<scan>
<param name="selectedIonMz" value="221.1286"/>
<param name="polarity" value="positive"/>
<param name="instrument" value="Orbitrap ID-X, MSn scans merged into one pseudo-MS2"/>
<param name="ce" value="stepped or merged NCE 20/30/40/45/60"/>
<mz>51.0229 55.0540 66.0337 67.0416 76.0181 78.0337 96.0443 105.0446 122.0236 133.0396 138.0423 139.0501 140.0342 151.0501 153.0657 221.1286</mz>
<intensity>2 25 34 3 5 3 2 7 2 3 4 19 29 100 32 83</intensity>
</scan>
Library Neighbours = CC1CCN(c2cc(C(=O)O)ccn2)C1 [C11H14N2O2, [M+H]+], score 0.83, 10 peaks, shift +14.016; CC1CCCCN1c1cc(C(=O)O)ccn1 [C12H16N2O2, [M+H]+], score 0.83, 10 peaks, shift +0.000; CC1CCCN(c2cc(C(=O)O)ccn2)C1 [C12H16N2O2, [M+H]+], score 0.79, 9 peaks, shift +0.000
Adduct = [M+H]+
Candidate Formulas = C12H16N2O2 (+0.7 ppm), C9H17FN2O3 (-4.5 ppm), C7H17ClN6 (+4.5 ppm)
Formula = C12H16N2O2
Fragments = 153.0657 C7H9N2O2+; 151.0501 C7H7N2O2+; 139.0501 C6H7N2O2+; 138.0423 C6H6N2O2+; 105.0446 C6H5N2+; 76.0181 C5H2N+; 66.0337 C4H4N+; 55.0540 C4H7+
Groups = carboxylic acid, pyridine, pyrrolidine
Smiles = CCC1CCCN1c1cc(C(=O)O)ccn1
